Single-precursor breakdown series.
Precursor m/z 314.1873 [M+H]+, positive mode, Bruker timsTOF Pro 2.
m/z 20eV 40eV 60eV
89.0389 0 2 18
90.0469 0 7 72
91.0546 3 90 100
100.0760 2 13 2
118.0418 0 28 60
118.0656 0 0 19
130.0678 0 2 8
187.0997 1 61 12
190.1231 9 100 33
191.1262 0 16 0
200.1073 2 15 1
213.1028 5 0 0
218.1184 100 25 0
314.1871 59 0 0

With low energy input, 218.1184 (C13H16NO2+) is the prominent product ion; with high energy input, 91.0546 (C7H7+) is.
Question: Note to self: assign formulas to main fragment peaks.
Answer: 218.1184 C13H16NO2+, 200.1073 C13H14NO+, 190.1231 C12H16NO+, 187.0997 C12H13NO+, 118.0656 C8H8N+, 100.0760 C5H10NO+, 91.0546 C7H7+, 90.0469 C7H6+
Question: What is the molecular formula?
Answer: C18H23N3O2
Question: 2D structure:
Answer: Cc1cc(C)n(Cc2ccc(C(=O)N3CCC(CO)C3)cc2)n1
